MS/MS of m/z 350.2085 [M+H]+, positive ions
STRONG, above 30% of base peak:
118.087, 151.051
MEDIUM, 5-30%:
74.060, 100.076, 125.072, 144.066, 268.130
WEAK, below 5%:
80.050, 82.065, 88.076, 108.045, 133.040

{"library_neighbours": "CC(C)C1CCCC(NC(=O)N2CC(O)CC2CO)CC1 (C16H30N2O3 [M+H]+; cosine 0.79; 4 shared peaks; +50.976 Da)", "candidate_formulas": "C19H23N7 (-0.8 ppm), C18H33ClFNS (+1.7 ppm), C17H32ClNO4 (-2.2 ppm), C18H27N3O4 (+3.1 ppm), C13H27F4N3O3 (+6.8 ppm); 28 CHNOPSFCl formulas within 10 ppm", "formula": "C18H27N3O4", "fragments": "268.130 C12H18N3O4+, 151.051 C7H7N2O2+, 144.066 C6H10NO3+, 125.072 C6H9N2O+, 118.087 C5H12NO2+, 100.076 C5H10NO+, 88.076 C4H10NO+, 74.060 C3H8NO+", "diagnostic_ions": "100.076 = methylene-morpholinium", "rdbe": "7", "smiles": "O=C(NCc1ccnc(OC2CCCCC2)c1)N1CCOC(CO)C1", "name": "N-{[2-(cyclohexyloxy)pyridin-4-yl]methyl}-2-(hydroxymethyl)morpholine-4-carboxamide", "instrument": "Bruker timsTOF Pro 2", "collision_energy": "40 eV", "ccs": "188.7"}
